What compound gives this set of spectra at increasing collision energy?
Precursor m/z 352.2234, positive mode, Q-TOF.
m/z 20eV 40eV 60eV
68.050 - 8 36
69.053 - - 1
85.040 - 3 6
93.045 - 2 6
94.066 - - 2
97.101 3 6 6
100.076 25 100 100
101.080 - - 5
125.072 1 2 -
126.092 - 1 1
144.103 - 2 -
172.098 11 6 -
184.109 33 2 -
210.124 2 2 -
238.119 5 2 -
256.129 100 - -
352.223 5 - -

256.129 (C11H18N3O4+) rules the low-energy spectrum, and 100.076 (C5H10NO+) rules the high-energy one.
Adduct: [M+H]+
Fragments: 256.129 C11H18N3O4+; 184.109 C8H14N3O2+; 172.098 C8H14NO3+; 100.076 C5H10NO+; 68.050 C4H6N+
Formula: C18H29N3O4
Smiles: c1(C)nnc(C2CC(OC)CN2C(=O)C(C)OC2CCCC(C)C2)o1
